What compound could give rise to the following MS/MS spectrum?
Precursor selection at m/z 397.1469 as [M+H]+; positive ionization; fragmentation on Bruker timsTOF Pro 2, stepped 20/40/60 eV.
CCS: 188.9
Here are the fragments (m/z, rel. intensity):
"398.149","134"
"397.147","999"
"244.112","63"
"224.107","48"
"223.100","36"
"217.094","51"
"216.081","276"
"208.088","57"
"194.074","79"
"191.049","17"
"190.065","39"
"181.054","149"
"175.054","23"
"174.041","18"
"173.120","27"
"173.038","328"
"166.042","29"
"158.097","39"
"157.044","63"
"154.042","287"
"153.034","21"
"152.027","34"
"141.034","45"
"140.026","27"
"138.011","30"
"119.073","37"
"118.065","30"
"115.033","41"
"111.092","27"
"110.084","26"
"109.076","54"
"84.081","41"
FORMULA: C18H25ClN4O2S
NAME: 4-(4-chlorophenyl)-1-[(1-ethyl-2-methyl-1H-imidazol-4-yl)sulfonyl]-2,2-dimethylpiperazine
SMILES: c1(N2CCN(S(=O)(=O)c3cn(CC)c(C)n3)C(C)(C)C2)ccc(Cl)cc1
